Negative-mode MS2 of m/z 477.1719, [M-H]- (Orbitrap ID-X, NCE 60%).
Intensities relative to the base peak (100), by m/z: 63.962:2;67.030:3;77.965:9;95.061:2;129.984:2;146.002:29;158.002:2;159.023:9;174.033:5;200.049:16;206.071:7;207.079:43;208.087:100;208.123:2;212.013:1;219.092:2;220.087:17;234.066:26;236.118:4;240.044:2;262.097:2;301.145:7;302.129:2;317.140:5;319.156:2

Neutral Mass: 478.1787
Formula: C24H26N6O3S
Fragments: 77.965 NO2S-
Smiles: CCn1cnc(S(=O)(=O)N2CCCC(C(=O)Nc3ccc(-c4nc5ccccc5[nH]4)cc3)C2)c1
Name: N-[4-(1H-1,3-BENZODIAZOL-2-YL)PHENYL]-1-[(1-ETHYL-1H-IMIDAZOL-4-YL)SULFONYL]PIPERIDINE-3-CARBOXAMIDE
